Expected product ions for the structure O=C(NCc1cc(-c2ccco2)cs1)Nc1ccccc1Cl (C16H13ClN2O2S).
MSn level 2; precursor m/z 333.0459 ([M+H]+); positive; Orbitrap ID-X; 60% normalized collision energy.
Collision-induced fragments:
Intense (30-100%):
163.0212
Moderate (5-30%):
91.0539, 119.0489, 135.0261
Faint (0-5%):
134.0182
